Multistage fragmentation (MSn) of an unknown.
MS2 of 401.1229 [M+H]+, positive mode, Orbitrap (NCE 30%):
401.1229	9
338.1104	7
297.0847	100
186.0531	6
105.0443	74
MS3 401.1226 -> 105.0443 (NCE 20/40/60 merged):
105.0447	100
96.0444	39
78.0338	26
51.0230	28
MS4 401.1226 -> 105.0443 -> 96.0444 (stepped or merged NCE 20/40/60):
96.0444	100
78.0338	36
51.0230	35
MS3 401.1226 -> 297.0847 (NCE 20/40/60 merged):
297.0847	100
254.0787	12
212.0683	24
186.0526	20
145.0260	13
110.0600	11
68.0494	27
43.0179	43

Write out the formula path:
C20H16F3N4O2+ -(C14H11F3N2O2)-> C6H5N2+
C20H16F3N4O2+ -(C6H4N2)-> C14H12F3N2O2+
formula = C20H15F3N4O2
smiles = CC(=O)C1=C(C)N(c2cccc(C(F)(F)F)c2)C(=O)NC1c1ccc(C#N)nc1
